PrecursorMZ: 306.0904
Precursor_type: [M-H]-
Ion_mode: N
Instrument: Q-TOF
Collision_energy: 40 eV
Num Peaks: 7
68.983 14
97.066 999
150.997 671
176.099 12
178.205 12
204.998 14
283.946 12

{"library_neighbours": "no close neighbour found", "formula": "C16H18ClNO3", "smiles": "O=C(NCC1(CO)CCCC1)c1cc2cc(Cl)ccc2o1", "name": "5-chloro-N-{[1-(hydroxymethyl)cyclopentyl]methyl}-1-benzofuran-2-carboxamide"}
